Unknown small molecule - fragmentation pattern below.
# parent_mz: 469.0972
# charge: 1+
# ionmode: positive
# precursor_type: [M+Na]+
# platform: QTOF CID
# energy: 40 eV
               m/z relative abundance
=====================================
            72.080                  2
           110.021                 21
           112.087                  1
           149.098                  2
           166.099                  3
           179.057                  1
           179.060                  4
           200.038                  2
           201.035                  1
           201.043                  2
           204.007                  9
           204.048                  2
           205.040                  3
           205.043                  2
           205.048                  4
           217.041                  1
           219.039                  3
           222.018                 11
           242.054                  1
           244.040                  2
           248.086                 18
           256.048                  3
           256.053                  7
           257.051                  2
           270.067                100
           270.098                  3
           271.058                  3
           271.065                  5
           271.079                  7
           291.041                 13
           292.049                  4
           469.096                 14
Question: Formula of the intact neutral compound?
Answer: C20H22N4O4S2
Question: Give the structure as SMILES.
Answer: c1(C)cc(C)c2nc(NC(=O)CN(C)S(=O)(=O)c3ccc(NC(C)=O)cc3)sc2c1
